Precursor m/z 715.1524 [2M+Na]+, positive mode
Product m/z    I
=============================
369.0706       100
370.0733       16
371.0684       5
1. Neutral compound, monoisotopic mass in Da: 346.0810
2. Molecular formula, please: C17H18N2O2S2
3. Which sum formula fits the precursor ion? C34H36N4NaO4S4+
4. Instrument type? Bruker timsTOF Pro 2
5. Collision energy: 20/40/60 eV combined
6. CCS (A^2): 257.3
